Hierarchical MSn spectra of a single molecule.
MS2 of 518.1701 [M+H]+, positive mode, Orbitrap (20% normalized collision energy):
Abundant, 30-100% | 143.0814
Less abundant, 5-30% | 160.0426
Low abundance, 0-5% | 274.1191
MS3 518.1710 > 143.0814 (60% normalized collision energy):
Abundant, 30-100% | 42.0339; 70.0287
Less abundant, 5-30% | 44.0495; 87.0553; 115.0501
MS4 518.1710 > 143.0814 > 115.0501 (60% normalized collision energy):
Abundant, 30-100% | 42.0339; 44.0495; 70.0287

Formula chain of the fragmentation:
C23H28N5O7S+ -(C17H17N3O5S)-> C6H11N2O2+ -(C2H4)-> C4H7N2O2+
Formula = C23H27N5O7S
Smiles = c1cccc(C(NC(=O)N2CCN(CC)C(=O)C2=O)C(=O)NC2C(=O)N3C2SC(C)(C)C3C(=O)O)c1
Name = piperacillin
